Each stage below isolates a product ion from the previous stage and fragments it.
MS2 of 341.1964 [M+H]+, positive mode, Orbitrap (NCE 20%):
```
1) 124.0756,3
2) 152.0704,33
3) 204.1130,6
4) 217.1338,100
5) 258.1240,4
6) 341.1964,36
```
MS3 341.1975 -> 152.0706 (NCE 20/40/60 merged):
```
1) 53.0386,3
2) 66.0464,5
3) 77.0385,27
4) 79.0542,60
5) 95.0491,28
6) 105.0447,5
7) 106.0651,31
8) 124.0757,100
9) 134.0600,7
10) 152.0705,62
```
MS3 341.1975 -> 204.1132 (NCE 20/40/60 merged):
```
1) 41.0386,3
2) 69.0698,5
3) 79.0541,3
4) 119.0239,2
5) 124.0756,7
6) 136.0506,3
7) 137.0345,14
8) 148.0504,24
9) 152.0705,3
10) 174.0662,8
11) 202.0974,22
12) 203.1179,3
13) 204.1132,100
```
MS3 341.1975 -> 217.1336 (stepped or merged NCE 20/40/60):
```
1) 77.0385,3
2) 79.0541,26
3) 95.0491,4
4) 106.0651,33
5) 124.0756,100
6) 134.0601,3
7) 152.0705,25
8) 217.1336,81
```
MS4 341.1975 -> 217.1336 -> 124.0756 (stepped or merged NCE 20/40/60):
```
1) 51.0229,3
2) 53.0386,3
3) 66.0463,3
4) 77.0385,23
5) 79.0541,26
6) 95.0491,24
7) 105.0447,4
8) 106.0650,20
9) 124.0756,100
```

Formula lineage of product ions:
C19H25N4O2+ -(C8H11NO)-> C11H14N3O+
C19H25N4O2+ -(C6H8N2O)-> C13H17N2O+
{"formula": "C19H24N4O2", "smiles": "Cc1cnc(C(=O)N2CCCCC2c2nnc(C3CCC3)o2)c(C)c1"}
